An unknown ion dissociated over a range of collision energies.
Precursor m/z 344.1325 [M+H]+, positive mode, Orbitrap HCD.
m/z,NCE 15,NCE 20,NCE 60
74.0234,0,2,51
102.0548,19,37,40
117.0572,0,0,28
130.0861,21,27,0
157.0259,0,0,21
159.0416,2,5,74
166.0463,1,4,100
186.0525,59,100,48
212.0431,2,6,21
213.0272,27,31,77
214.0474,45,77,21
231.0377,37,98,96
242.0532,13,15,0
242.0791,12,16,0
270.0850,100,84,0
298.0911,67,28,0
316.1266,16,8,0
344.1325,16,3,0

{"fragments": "298.0911 C12H11F3N5O+, 130.0861 C6H12NO2+, 102.0548 C4H8NO2+", "formula": "C14H16F3N5O2", "smiles": "n1(-c2ccc(C(F)(F)F)cc2)nnc(C(=O)NCCCOCC)n1"}
